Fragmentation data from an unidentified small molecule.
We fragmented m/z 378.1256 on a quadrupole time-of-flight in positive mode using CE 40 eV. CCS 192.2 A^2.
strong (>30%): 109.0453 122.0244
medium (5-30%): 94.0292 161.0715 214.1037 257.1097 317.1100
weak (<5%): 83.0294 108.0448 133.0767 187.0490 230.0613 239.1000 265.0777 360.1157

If [M+H]+ is correct, the neutral compound is 378.1256 - 1.0073 = 377.1183 Da.
Searched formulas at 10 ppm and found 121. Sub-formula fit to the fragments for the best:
C9H19F3N7O4P -1.3 ppm, 100%
C12H18F2N7O3P +1.7 ppm, 100%
C21H16FN3O3 +2.0 ppm, 100%
C11H17F2N9O2S -2.8 ppm, 100%
C11H14F3N9O3 +3.1 ppm, 100%
No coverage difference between C21H16FN3O3 and C11H14F3N9O3 was observed; formula = C21H16FN3O3 (+2.0 ppm, RDBE 15).
Proposed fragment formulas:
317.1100 C20H14FN2O+, loss of CH3NO2
109.0453 C7H6F+, loss of C14H11N3O3; fluorobenzyl
94.0292 C5H4NO+, loss of C16H13FN2O2
Proposed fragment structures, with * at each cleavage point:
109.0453 *Cc1ccccc1F
94.0292 *Oc1ncccc1*
Everything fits O=C1NCc2ccc(NC(=O)c3cccnc3OCc3ccccc3F)cc21, a C21H16FN3O3 molecule.
